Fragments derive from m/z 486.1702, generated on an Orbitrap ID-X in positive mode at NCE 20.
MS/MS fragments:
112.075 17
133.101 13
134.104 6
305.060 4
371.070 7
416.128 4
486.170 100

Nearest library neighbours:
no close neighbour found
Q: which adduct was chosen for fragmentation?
[M+H]+
Proposed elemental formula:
C24H25ClFN5O3
Which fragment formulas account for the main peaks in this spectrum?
416.128 C20H20ClFN5O2+, 112.075 C6H10NO+
How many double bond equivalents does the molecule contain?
14
Structure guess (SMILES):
c1cc(F)c(Cl)cc1Nc1ncnc2cc(OC3CCOC3)c(NC(=O)C=CCN(C)C)cc12
Substance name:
Afatinib
